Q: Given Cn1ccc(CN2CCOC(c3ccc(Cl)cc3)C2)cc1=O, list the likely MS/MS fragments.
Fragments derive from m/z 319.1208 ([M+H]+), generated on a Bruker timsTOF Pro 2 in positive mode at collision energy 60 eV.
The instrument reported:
77.0389 [4]
78.0341 [13]
80.0496 [5]
82.0651 [4]
92.0495 [4]
93.0573 [3]
94.0654 [23]
103.0543 [11]
108.0445 [3]
110.0602 [100]
115.0545 [3]
117.0573 [4]
123.0682 [18]
125.0155 [12]
130.0655 [26]
144.0818 [3]
145.0879 [3]
164.0264 [3]
166.0412 [2]
CCS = 173.2
